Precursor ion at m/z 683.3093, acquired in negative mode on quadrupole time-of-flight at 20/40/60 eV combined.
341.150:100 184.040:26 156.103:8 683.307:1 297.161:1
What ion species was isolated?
[2M-H]-
Which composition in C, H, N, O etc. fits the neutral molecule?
C19H22N2O4
Assign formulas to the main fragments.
341.150 C19H21N2O4-; 184.040 C11H6NO2-; 156.103 C8H14NO2-
How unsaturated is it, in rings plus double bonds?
10
Does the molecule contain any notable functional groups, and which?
carboxylic acid; amide; benzene ring; pyridine; piperidine
Can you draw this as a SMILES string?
O=C(O)CCC1CCCN(C(=O)Cn2ccc(=O)c3ccccc32)C1
